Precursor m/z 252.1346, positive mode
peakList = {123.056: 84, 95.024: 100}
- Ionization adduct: [M+H]+
- Formula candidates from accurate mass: C12H17N3O3 (+1.3 ppm), C10H19F2N3S (+2.2 ppm), C11H22ClNO3 (-6.0 ppm); 9 CHNOPSFCl formulas within 10 ppm
- What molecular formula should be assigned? C12H17N3O3
- Annotated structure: CCn1cc(C(=O)N2CCC(C)(C(=O)O)C2)cn1
- Which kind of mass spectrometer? Bruker timsTOF Pro 2
- CE: 40 eV
- CCS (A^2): 157.3
